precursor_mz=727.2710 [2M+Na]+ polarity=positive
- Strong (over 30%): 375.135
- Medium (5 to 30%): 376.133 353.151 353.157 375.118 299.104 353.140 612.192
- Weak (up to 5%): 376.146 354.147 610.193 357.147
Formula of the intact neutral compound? C20H20N2O4. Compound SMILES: O=C(Nc1ccccc1OCC1CC1)c1cccc(N2CCOC2=O)c1. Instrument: Bruker timsTOF Pro 2. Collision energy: 20 eV. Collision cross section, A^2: 256.4.
